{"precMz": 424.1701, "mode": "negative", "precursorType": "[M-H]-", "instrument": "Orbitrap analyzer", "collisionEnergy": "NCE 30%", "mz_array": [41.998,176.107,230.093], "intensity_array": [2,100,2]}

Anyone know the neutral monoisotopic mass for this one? 425.1773. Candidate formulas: C23H27N3O3S (+0.1 ppm), C20H28FN3O4S (-2.5 ppm), C20H25F2N3O5 (+2.7 ppm), C13H28FN9O2S2 (-4.2 ppm), C20H26ClF2N5O (-4.7 ppm); 71 CHNOPSFCl formulas within 5 ppm. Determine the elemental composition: C23H27N3O3S. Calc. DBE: 12. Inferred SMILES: CC(C)(C)c1ccc(C(=O)NC(=S)Nc2ccccc2C(=O)N2CCOCC2)cc1. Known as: 4-tert-butyl-N-{[2-(morpholin-4-ylcarbonyl)phenyl]carbamothioyl}benzamide.
